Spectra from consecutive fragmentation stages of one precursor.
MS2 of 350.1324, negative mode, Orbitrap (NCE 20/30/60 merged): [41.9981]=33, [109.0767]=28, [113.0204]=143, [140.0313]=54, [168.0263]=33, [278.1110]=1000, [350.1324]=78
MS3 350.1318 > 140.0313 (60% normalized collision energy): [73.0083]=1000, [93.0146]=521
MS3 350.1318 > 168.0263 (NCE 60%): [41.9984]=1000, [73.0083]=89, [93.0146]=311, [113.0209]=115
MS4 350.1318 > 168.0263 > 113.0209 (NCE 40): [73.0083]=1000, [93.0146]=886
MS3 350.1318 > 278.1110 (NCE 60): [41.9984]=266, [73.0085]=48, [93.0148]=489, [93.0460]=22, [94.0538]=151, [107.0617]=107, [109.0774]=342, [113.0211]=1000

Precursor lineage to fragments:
C17H18F2N3O3- -(C10H14N2O3)-> C7H4F2N-
C17H18F2N3O3- -(C9H14N2O2)-> C8H4F2NO- -(C2HNO)-> C6H3F2-
C17H18F2N3O3- -(C3H4O2)-> C14H14F2N3O-
1. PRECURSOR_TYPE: [M-H]-
2. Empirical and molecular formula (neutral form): C17H19F2N3O3
3. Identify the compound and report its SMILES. Cc1nn(C)c(C)c1C(=O)N(CCC(=O)O)Cc1ccc(F)c(F)c1
4. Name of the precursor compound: 3-{N-[(3,4-difluorophenyl)methyl]-1-(1,3,5-trimethyl-1H-pyrazol-4-yl)formamido}propanoic acid
